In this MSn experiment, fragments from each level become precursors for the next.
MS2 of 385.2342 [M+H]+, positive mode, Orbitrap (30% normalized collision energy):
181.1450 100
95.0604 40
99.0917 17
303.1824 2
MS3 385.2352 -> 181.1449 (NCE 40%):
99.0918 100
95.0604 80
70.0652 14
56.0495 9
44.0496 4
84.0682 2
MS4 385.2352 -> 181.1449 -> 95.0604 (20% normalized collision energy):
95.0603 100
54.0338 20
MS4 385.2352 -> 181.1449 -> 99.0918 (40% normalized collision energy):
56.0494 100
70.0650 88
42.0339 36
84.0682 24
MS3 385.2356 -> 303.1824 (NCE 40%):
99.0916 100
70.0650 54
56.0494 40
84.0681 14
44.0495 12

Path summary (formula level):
C20H29N6O2+ -(C11H12N2O2)-> C9H17N4+ -(C4H10N2)-> C5H7N2+
C20H29N6O2+ -(C11H12N2O2)-> C9H17N4+ -(C4H6N2)-> C5H11N2+
C20H29N6O2+ -(C4H6N2)-> C16H23N4O2+
Question: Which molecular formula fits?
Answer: C20H28N6O2
Question: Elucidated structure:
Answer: c1cc(NC(=O)C(C)C)ccc1NC(=O)N1CCN(Cc2nccn2C)CC1
